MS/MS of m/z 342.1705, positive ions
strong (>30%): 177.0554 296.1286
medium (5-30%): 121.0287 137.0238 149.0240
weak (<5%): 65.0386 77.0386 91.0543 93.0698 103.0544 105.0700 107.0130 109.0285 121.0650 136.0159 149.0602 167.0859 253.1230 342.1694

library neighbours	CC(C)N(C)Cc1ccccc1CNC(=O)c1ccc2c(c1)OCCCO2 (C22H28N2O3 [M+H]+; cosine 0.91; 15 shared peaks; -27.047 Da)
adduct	[M+H]+
formula	C20H23NO4
precursor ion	C20H24NO4+
fragments	296.1286 C18H18NO3+, 177.0554 C10H9O3+, 149.0240 C8H5O3+
diagnostic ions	91.0543 = benzyl/tropylium, 77.0386 = phenyl
smiles	c1(CNC(=O)c2ccc3c(c2)OCCCO3)ccccc1COCC
name	N-{[2-(ethoxymethyl)phenyl]methyl}-3,4-dihydro-2H-1,5-benzodioxepine-7-carboxamide
instrument	Bruker timsTOF Pro 2
collision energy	20/40/60 eV combined
ccs	184.3
